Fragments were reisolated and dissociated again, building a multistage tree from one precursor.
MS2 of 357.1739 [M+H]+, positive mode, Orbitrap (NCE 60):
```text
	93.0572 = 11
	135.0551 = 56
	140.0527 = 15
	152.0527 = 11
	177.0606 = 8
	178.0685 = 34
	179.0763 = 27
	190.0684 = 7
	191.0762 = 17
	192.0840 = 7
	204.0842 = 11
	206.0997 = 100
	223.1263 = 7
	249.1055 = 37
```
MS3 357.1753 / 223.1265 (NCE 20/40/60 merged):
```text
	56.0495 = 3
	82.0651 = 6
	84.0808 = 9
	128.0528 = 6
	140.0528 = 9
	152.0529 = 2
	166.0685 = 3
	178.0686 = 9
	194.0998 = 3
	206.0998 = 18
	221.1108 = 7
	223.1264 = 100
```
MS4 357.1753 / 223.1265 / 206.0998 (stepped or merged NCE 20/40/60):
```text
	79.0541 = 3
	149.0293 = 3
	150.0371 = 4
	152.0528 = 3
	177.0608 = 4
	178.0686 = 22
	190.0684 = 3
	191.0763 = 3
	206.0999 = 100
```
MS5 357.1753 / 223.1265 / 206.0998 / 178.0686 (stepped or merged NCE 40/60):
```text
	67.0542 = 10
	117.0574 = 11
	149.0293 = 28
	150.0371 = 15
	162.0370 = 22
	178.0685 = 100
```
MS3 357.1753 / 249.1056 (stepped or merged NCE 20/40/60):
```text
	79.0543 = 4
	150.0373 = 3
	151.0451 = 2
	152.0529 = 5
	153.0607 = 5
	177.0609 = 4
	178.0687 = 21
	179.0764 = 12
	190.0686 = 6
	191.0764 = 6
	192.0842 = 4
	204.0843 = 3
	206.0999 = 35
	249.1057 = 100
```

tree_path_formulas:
C19H25N4OS+, minus C7H6N2O gives C12H19N2S+, minus H3N gives C12H16NS+, minus C2H4 gives C10H12NS+
C19H25N4OS+, minus C6H8N2 gives C13H17N2OS+
1. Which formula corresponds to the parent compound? C19H24N4OS
2. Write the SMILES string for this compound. O=C(NCc1ccncc1)N1CCC(c2nc3c(s2)CCCC3)CC1
